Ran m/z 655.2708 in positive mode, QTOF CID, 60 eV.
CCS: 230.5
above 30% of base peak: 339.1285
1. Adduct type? [2M+Na]+
2. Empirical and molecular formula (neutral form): C15H19F3N2O2
3. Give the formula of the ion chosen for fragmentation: C30H38F6N4NaO4+
4. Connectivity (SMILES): CC(Cc1ccc(C(F)(F)F)cc1)NC(=O)C1CC(O)CN1
